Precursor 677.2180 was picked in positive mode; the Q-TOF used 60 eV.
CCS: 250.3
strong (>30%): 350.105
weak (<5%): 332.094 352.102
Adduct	[2M+Na]+
Formula	C15H21NO5S
Precursor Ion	C30H42N2NaO10S2+
